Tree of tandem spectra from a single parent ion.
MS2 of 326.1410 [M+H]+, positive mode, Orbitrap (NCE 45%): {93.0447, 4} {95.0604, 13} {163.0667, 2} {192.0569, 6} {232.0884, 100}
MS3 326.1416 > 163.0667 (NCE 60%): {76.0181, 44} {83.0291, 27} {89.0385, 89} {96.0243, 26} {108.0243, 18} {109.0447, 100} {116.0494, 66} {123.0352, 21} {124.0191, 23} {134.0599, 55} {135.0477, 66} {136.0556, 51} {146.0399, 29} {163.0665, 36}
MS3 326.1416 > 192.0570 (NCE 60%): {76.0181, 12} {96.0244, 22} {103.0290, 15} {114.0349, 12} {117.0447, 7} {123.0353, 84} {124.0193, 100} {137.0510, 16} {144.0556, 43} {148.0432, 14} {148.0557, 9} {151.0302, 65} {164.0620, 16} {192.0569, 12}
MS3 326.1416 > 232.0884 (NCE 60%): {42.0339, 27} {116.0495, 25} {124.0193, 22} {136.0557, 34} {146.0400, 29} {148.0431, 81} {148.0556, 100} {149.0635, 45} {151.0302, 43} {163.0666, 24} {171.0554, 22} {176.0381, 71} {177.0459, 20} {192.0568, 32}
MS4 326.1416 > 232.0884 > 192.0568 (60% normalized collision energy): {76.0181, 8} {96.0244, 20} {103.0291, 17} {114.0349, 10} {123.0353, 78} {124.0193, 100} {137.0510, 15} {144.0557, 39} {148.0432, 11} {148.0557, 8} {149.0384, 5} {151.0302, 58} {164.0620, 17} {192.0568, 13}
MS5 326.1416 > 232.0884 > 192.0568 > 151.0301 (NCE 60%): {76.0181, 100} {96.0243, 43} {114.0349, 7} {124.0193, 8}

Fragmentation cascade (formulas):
C17H17FN5O+ -(C5H6N2)-> C12H11FN3O+
Formula: C17H16FN5O. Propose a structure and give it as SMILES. O=C(Nc1ccc(-n2nc(C)cc2C)c(F)c1)c1cc(C)ncn1.
